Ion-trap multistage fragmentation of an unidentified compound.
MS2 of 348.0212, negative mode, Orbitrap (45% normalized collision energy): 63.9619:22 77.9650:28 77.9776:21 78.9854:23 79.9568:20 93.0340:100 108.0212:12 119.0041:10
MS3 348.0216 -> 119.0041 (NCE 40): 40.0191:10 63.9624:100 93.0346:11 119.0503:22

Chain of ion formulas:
C12H14NO7S2- -(C9H9O5S)-> C3H5NO2S-
What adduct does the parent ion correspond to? [M-H]-. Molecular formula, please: C12H15NO7S2. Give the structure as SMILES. CC1(NS(=O)(=O)c2ccc(O)c(C(=O)O)c2)CCS(=O)(=O)C1.
